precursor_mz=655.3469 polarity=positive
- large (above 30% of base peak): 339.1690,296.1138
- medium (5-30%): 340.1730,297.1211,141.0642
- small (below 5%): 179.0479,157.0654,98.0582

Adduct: [2M+Na]+
Formula: C18H24N2O3
Fragments: 339.1690 C18H24N2NaO3+; 297.1211 C15H18N2NaO3+; 179.0479 C13H7O+; 141.0642 C4H10N2NaO2+
Smiles: c1cc2ccccc2c(CNC(=O)NCC(C)O)c1OC(C)C
Instrument: Bruker timsTOF Pro 2
Collision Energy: 60 eV
Ccs: 245.3
